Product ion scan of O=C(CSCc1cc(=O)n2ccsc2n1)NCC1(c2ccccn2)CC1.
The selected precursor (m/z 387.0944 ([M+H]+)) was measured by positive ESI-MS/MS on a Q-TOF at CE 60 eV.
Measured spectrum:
strong (>30%): 117.057 [C8H7N+] 132.081 [C9H10N+]
medium (5-30%): 130.066 [C9H8N+] 137.017 [C6H5N2S+] 168.989 [C6H5N2S2+] 183.004 [C7H7N2S2+] 196.983 [C7H5N2OS2+] 211.000 [C8H7N2OS2+]
weak (<5%): 90.046 [C7H6+] 125.017 [C5H5N2S+] 149.017 [C7H5N2S+] 150.025
Collision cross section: 179.6
